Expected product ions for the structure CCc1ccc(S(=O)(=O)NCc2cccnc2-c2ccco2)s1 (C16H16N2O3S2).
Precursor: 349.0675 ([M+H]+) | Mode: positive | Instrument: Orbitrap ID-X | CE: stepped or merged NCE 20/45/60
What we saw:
349.068, 100 C16H17N2O3S2+; 130.065, 82 C9H8N+;
158.060, 40 C10H8NO+; 145.076, 26 C9H9N2+;
157.076, 17 C10H9N2+; 103.054, 7;
118.065, 5 C8H8N+; 173.071, 5 C10H9N2O+;
174.988, 3 C6H7O2S2+; 128.049, 2 C9H6N+;
99.026, 2 C5H7S+; 146.060, 2 C9H8NO+
